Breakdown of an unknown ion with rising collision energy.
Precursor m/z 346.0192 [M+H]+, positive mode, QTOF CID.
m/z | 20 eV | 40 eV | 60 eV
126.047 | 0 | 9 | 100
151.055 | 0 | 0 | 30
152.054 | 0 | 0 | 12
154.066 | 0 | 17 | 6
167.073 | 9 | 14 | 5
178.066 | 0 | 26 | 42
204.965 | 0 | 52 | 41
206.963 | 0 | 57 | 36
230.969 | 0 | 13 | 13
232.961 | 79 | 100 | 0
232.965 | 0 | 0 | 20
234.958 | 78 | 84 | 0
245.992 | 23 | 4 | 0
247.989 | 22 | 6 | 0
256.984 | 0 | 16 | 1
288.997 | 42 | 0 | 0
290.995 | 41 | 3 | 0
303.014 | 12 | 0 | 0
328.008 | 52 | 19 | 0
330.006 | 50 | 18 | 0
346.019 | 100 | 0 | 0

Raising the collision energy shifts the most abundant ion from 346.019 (C15H13BrN3O2+) to 126.047 (C10H6+).
Main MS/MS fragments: 328.008 C15H11BrN3O+; 288.997 C13H10BrN2O+; 204.965 C10H6Br+; 126.047 C10H6+. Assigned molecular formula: C15H12BrN3O2. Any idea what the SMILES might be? CNC(=O)Cc1noc(-c2cc(Br)cc3ccccc23)n1.
